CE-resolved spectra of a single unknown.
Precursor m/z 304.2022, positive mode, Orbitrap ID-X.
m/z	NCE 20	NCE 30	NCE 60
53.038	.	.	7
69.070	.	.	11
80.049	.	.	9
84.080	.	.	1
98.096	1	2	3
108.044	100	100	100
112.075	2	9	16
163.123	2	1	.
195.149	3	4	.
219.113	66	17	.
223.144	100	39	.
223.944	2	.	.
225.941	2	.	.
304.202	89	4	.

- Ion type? [M+H]+
- Identify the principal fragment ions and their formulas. 223.144 C12H19N2O2+, 219.113 C12H15N2O2+, 112.075 C6H10NO+, 108.044 C6H6NO+, 69.070 C5H9+
- Which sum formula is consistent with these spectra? C17H25N3O2
- Propose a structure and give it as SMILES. Cn1cccc1C(=O)N1CCC(C(=O)N2CCCCC2)CC1
